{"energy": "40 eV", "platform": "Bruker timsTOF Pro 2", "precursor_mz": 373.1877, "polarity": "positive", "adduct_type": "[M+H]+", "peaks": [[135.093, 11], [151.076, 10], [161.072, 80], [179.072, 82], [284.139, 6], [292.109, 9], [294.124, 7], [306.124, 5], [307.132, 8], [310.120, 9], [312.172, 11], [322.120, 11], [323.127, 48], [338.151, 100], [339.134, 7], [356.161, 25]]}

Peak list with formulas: 356.161 C19H22N3O4+; 338.151 C19H20N3O3+; 323.127 C18H17N3O3+; 322.120 C18H16N3O3+; 312.172 C18H22N3O2+; 179.072 C10H11O3+; 161.072 C9H9N2O+; 135.093 C8H11N2+
Which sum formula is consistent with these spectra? C19H24N4O4
How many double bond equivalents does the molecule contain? 10
Compound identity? 5-{[(3,5-dimethoxy-4-methylphenyl)formamido]methyl}-4H,5H,6H,7H-pyrazolo[1,5-a]pyridine-3-carboxamide
Which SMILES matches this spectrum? COc1cc(C(=O)NCC2CCn3ncc(C(N)=O)c3C2)cc(OC)c1C
